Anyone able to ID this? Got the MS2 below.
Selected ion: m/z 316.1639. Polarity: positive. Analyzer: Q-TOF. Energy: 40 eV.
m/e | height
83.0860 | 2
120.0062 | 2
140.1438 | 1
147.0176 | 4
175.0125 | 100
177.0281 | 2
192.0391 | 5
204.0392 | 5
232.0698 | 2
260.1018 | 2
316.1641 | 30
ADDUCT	[M+H]+
FORMULA	C15H20F3N3O
SMILES	CC(C)(C)C1CCCN(C(=O)c2cnc(C(F)(F)F)nc2)C1
